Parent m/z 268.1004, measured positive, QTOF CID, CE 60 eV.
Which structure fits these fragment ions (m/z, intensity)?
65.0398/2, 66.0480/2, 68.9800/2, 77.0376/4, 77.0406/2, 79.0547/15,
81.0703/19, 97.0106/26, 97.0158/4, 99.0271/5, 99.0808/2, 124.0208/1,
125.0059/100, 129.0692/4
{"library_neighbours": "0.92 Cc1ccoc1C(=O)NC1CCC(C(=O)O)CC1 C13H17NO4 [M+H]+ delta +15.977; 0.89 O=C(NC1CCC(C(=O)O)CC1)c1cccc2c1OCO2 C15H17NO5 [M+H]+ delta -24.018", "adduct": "[M+H]+", "neutral_mass": "267.0929", "formula": "C13H17NO3S", "smiles": "Cc1ccsc1C(=O)NC1CCC(C(=O)O)CC1"}
